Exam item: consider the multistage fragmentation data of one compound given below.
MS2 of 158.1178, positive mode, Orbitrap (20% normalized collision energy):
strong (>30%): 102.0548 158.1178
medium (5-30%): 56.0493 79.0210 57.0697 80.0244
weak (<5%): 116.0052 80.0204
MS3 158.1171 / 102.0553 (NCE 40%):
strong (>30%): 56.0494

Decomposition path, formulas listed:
C8H16NO2+, minus C4H8 gives C4H8NO2+
Q: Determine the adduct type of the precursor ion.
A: [M+H]+
Q: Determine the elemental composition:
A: C8H15NO2
Q: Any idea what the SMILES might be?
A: C(=O)(O)C1CCN1C(C)(C)C
